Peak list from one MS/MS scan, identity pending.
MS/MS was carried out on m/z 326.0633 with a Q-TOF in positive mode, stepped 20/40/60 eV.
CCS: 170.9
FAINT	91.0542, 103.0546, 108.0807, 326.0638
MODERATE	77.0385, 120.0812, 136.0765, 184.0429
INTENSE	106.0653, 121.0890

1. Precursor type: [M+H]+
2. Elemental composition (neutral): C15H16ClNO3S
3. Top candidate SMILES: c1(Cl)ccc(OC)c(S(=O)(=O)Nc2cccc(C)c2C)c1
